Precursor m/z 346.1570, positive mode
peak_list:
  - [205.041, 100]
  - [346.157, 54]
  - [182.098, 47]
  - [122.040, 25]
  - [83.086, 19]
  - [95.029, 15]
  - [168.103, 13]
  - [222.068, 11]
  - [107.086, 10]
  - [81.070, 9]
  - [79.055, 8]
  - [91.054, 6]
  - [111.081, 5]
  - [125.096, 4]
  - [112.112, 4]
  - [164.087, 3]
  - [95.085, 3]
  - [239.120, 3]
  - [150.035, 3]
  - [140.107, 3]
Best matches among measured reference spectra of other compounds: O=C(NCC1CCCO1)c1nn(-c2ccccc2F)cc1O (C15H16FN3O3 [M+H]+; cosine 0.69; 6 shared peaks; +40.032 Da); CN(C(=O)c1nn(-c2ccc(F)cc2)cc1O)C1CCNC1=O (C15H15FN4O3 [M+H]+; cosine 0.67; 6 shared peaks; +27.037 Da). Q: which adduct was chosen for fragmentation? [M+H]+. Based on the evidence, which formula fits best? C18H20FN3O3. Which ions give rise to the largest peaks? 222.068 C10H9FN3O2+, 205.041 C10H6FN2O2+, 107.086 C8H11+, 95.029 C6H4F+, 91.054 C7H7+, 83.086 C6H11+, 81.070 C6H9+, 79.055 C6H7+. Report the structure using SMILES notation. CC1CC2(CO1)CC(NC(=O)c1nn(-c3ccc(F)cc3)cc1O)C2. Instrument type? Bruker timsTOF Pro 2. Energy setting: 20/40/60 eV combined. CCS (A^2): 191.0.
